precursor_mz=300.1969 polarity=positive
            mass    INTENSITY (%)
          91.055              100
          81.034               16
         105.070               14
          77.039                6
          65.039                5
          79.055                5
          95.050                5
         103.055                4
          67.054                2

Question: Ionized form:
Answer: [M+H]+
Question: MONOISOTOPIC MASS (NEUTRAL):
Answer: 299.1885
Question: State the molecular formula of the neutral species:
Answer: C19H25NO2
Question: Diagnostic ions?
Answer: 91.055 = benzyl/tropylium; 77.039 = phenyl
Question: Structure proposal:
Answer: CC(C)C(CNC(=O)CCc1ccoc1)Cc1ccccc1
Question: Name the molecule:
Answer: N-(2-benzyl-3-methylbutyl)-3-(furan-3-yl)propanamide
Question: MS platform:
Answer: Bruker timsTOF Pro 2
Question: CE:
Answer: 60 eV
Question: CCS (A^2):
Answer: 172.7
